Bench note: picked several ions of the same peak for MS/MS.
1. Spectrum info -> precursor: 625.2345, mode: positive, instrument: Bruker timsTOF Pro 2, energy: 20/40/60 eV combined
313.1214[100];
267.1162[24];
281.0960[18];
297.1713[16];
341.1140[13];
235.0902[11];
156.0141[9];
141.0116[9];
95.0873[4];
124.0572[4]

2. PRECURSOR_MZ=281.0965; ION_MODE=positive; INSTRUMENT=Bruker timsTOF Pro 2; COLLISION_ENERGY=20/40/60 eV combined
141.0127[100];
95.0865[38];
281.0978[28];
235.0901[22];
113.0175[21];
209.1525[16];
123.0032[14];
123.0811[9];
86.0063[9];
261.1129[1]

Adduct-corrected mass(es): 312.1136 from 625.2345 as [2M+H]+, 312.1154 from 281.0965 as [M+H-CH3OH]+.
FORMULA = C14H20N2O4S
FRAGMENTS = from the [2M+H]+ precursor, 313.1214 C14H21N2O4S+; 267.1162 C13H19N2O2S+; 235.0902 C12H15N2OS+; 141.0116 C5H5N2OS+; 95.0873 C7H11+
SMILES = COCc1ncsc1C(=O)NC1(C(=O)O)CCCCCC1
NAME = 1-[4-(methoxymethyl)-1,3-thiazole-5-amido]cycloheptane-1-carboxylic acid
